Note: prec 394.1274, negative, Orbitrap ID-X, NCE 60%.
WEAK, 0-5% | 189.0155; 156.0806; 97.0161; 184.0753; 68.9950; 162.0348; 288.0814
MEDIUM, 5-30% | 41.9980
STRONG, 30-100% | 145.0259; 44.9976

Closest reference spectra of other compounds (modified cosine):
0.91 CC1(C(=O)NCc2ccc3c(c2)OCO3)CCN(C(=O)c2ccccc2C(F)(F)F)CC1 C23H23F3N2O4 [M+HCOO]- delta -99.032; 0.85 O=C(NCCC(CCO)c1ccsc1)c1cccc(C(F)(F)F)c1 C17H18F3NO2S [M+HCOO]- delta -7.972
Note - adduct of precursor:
[M+HCOO]-
Formula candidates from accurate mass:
C19H18F3NO2 (+0.7 ppm), C14H21F6NS (-2.0 ppm), C13H23N3O6S (-4.5 ppm); 38 CHNOPSFCl formulas within 5 ppm
Which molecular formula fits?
C19H18F3NO2
Top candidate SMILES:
O=C(NCC1(O)CCc2ccccc2C1)c1ccccc1C(F)(F)F
